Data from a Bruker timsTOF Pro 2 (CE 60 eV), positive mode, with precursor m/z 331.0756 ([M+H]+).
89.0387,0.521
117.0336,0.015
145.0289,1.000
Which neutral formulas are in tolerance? C16H14N2O4S (+2.7 ppm), C12H14N2O9 (-4.9 ppm), C10H16ClF5O4 (+7.9 ppm), C9H6F4N10 (-9.0 ppm), C12H16FN4O2PS (-9.8 ppm); 95 CHNOPSFCl formulas within 10 ppm
Formula: C16H14N2O4S
Key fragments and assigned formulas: 145.0289 C9H5O2+; 89.0387 C7H5+
What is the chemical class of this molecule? Benzofurans
Which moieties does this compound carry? ester; amide; benzene ring; furan; thiazole
Proposed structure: CCOC(=O)Cc1csc(NC(=O)c2cc3ccccc3o2)n1
